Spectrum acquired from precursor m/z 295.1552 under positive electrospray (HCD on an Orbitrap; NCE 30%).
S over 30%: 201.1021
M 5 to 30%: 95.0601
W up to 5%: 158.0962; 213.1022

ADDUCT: [M+H]+
NEUTRAL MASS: 294.1481
PRECURSOR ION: C17H19N4O+
FRAGMENTS: 213.1022 C13H13N2O+; 201.1021 C12H13N2O+; 95.0601 C5H7N2+
FORMULA: C17H18N4O
RDBE: 11
CLASS: Indoles and derivatives / N-alkylindoles
GROUPS: lactam, benzene ring, indole, imidazole
SMILES: c1cccc2c1c1c(n2C)CCN(Cc2nc[nH]c2C)C1=O
NAME: alosetron
